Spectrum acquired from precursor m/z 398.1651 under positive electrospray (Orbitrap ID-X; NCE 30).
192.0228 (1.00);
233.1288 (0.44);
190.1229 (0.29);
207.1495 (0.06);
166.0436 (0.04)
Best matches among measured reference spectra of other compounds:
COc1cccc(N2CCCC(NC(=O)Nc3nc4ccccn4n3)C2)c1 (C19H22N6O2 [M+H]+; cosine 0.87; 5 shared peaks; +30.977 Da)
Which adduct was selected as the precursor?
[M+H]+
Possible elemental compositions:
C20H23N5O2S (+1.5 ppm), C25H20FN3O (-3.1 ppm), C16H23N5O7 (-4.8 ppm), C12H19F4N9O2 (-4.9 ppm); 55 CHNOPSFCl formulas within 5 ppm
What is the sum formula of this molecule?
C20H23N5O2S
Formula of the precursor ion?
C20H24N5O2S+
Which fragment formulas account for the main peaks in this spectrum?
233.1288 C13H17N2O2+, 192.0228 C8H6N3OS+, 190.1229 C12H16NO+
SMILES:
CNc1c(C(=O)NCCc2ccccc2N2CCOCC2)sc2nccnc12
